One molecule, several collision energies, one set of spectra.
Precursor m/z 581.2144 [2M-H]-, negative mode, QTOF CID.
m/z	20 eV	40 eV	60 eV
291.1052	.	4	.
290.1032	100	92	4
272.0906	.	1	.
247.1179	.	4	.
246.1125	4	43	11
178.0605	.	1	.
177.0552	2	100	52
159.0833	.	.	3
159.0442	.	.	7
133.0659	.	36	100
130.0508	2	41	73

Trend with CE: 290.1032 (C15H16NO5-) dominant early, 133.0659 (C9H9O-) dominant late.
formula: C15H17NO5
smiles: O=C(O)C1COCCN1C(=O)C1CCOc2ccccc21
